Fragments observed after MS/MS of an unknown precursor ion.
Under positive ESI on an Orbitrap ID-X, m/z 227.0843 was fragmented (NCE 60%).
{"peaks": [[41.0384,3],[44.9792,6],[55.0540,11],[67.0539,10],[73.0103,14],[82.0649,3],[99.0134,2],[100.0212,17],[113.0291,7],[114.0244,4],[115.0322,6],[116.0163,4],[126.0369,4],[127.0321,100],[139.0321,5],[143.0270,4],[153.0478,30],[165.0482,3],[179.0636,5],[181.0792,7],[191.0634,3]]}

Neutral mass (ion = [M+H]+): 227.0843 - 1.0073 = 226.0770 Da.
A 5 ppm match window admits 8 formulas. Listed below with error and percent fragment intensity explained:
C9H16ClFO3 -0.8 ppm, 50%
C5H15ClN6S +1.2 ppm, 34%
C7H12F2N2O4 +2.3 ppm, 11%
C10H14N2O2S -2.5 ppm, 99%
C8H8F2N6 -3.7 ppm, 11%
No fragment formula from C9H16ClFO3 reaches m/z 100.0212, yet C10H14N2O2S explains it as C4H6NS+.
Top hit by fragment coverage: C10H14N2O2S [-2.5 ppm, RDBE 5]
Assign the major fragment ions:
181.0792 C9H13N2S+, loss of formic acid (or H2O + CO) (CH2O2)
153.0478 C7H9N2S+, loss of C3H6O2 (methyl acetate or propionic acid)
127.0321 C5H7N2S+, loss of C5H8O2
115.0322 C4H7N2S+, loss of C6H8O2
100.0212 C4H6NS+, loss of C6H9NO2
67.0539 C5H7+, loss of C5H8N2O2S
55.0540 C4H7+, loss of C6H8N2O2S
Pieces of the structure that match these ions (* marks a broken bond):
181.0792 *C1CCN(c2nc(C)cs2)CC1
115.0322 *N(*)c1nc(C)cs1
100.0212 *c1nc(C)cs1
Annotation: Cc1csc(N2CCC(C(=O)O)CC2)n1, C10H14N2O2S
